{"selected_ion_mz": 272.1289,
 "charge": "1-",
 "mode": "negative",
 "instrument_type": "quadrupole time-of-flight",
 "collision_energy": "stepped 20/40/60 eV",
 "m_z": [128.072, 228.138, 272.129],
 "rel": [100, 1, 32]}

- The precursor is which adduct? [M-H]-
- Based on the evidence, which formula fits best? C16H19NO3
- Elemental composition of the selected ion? C16H18NO3-
- Give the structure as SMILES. O=C(NC1(C(=O)O)CCCC1)C1CCc2ccccc21
